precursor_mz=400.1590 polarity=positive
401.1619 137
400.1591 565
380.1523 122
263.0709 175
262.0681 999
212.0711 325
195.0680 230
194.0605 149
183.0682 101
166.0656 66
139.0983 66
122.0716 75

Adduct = [M+H]+
Candidate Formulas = C20H19F2N5O2 (+2.6 ppm), C13H26ClF4N3O4 (-7.7 ppm), C12H27ClN7O4P (-8.4 ppm); 116 CHNOPSFCl formulas within 10 ppm
Formula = C20H19F2N5O2
Smiles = O=C(NC1CCc2ncnn2C1)c1ccccc1Nc1ccc(OC(F)F)cc1
Instrument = Bruker timsTOF Pro 2
Collision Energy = stepped 20/40/60 eV
Ccs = 180.4
